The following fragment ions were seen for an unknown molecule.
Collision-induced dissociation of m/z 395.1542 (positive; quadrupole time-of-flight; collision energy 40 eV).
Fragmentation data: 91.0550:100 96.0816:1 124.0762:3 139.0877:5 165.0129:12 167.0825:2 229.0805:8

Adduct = [M+H]+
Formula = C21H22N4O2S
Smiles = c1cccc(Cn2nc(C)c3cc(C(=O)N4CCCC5C(=O)NCC54)sc32)c1
